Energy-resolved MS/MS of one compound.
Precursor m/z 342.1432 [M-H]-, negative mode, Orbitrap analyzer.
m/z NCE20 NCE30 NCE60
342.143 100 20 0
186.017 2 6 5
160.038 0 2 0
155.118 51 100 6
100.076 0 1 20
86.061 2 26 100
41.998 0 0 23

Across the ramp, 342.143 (C16H19F3N3O2-) is the base peak at the low end and 86.061 (C4H8NO-) at the high end.
1. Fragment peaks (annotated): 155.118 C8H15N2O-; 100.076 C5H10NO-; 86.061 C4H8NO-; 41.998 CNO-
2. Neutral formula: C16H20F3N3O2
3. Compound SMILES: CC(C)C(=O)N1CCN(C(=O)Nc2ccccc2C(F)(F)F)CC1
